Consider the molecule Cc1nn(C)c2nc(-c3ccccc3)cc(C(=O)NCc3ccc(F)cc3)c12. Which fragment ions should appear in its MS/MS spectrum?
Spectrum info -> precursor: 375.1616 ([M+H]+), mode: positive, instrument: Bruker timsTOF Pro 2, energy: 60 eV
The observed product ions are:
Intense: [109.045]
Moderate: [180.081 224.118 208.088 223.109 83.029 267.124 195.091 222.103 154.066]
Faint: [168.072 146.072 240.114 183.092 249.113 127.055 115.054]
Ion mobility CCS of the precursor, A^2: 196.1
